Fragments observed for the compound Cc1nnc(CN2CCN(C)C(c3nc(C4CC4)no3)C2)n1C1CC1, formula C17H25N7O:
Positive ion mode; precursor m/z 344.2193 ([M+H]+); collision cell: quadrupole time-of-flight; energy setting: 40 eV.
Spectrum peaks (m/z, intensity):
tall [above 30% of base peak]: 111.092 [C6H11N2+]. medium [5-30%]: 154.099 [C7H12N3O+], 221.140 [C11H17N4O+]. short [below 5%]: 82.066 [C5H8N+], 83.061 [C4H7N2+], 97.077 [C5H9N2+], 98.084 [C5H10N2+].
Collision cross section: 182.7
